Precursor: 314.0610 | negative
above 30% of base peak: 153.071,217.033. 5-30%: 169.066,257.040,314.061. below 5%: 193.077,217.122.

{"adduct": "[M-H]-", "candidate_formulas": "C15H13N3O3S (+1.6 ppm), C18H9F4N (+3.7 ppm), C10H20Cl2N3O2P (+4.0 ppm); 62 CHNOPSFCl formulas within 10 ppm", "formula": "C15H13N3O3S", "fragments": "217.033 C12H9O2S-, 153.071 C12H9-", "groups": "sulfonamide; benzene ring", "smiles": "Cc1nc(NS(=O)(=O)c2ccc(-c3ccccc3)cc2)no1", "instrument": "Bruker timsTOF Pro 2", "collision_energy": "20/40/60 eV combined", "ccs": "178.0"}
